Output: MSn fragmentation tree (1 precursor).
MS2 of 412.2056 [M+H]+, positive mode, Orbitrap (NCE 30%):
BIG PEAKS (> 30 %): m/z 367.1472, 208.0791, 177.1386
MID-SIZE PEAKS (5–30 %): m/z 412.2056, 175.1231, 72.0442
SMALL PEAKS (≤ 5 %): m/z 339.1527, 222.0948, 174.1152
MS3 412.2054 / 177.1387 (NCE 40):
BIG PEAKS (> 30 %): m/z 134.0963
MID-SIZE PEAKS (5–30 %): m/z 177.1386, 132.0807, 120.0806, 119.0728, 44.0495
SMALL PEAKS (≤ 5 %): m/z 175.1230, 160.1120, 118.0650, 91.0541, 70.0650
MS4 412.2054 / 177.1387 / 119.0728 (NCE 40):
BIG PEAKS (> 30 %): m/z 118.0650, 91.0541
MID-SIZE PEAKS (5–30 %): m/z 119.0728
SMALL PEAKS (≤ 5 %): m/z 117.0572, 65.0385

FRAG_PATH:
C23H30N3O2S+, minus C12H13NO2S gives C11H17N2+, minus C3H8N gives C8H9N+
Question: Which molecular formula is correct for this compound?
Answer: C23H29N3O2S
Question: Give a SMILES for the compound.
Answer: Cc1cccc(N2CCN(C(=O)C3CCc4sc(C(=O)N(C)C)cc4C3)CC2)c1
Question: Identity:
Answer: N,N-DIMETHYL-5-[4-(3-METHYLPHENYL)PIPERAZINE-1-CARBONYL]-4,5,6,7-TETRAHYDRO-1-BENZOTHIOPHENE-2-CARBOXAMIDE
